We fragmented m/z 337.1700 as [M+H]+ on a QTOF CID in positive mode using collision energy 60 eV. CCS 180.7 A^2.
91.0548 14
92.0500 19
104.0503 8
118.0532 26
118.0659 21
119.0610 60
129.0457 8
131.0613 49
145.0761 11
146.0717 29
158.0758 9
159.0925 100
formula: C16H24N4O2S
fragments: 159.0925 C10H11N2+, 146.0717 C8H8N3+, 145.0761 C9H9N2+, 131.0613 C8H7N2+, 129.0457 C8H5N2+, 119.0610 C7H7N2+, 118.0532 C7H6N2+
smiles: c1ccc2nc(CNS(=O)(=O)N(C)C(C)C3CC3)n(CC)c2c1
